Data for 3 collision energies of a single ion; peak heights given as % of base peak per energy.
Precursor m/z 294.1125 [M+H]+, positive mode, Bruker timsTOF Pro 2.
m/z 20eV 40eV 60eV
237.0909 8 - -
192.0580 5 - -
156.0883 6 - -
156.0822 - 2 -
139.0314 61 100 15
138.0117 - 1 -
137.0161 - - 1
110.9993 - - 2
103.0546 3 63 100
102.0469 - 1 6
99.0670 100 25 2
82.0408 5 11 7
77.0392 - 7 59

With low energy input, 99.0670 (C3H7N4+) is the prominent product ion; with high energy input, 103.0546 (C8H7+) is.
Fragments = 139.0314 C8H8Cl+, 103.0546 C8H7+, 99.0670 C3H7N4+, 82.0408 C3H4N3+, 77.0392 C6H5+
Formula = C13H16ClN5O
Name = 1-({1-[(1R)-1-(4-chlorophenyl)ethyl]-1H-1,2,3-triazol-4-yl}methyl)-3-methylurea
Smiles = CNC(=O)NCc1cn(C(C)c2ccc(Cl)cc2)nn1
